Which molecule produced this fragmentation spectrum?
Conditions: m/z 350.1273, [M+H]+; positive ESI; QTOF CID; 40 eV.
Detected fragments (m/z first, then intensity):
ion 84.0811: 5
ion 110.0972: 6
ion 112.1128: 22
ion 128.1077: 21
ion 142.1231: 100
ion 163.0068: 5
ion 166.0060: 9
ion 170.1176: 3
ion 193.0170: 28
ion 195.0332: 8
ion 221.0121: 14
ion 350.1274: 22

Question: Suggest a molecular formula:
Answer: C17H20ClN3O3
Question: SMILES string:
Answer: CC1CN(C(=O)Cn2cnc3c(Cl)cccc3c2=O)CC(C)(C)O1
